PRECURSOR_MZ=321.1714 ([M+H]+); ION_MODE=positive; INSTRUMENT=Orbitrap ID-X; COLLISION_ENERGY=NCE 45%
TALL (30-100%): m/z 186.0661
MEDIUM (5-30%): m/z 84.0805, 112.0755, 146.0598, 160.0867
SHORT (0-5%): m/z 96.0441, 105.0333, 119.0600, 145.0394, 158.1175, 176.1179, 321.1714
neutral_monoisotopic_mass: 320.1637. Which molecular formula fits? C19H20N4O. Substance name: N-mesityl-5-methyl-1-(2-pyridinyl)-1H-pyrazole-4-carboxamide. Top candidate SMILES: Cc1cc(C)c(NC(=O)c2cnn(-c3ccccn3)c2C)c(C)c1.
